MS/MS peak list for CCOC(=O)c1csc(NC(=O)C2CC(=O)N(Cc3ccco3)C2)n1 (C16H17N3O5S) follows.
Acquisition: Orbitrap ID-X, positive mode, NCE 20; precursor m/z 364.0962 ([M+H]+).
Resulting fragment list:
364.0956|0.03 [C16H18N3O5S+]
296.0698|0.30 [C12H14N3O4S+]
268.0385|0.06 [C10H10N3O4S+]
267.0432|0.02 [C11H11N2O4S+]
255.0431|0.12 [C10H11N2O4S+]
192.0654|0.09 [C10H10NO3+]
81.0334|1.00 [C5H5O+]
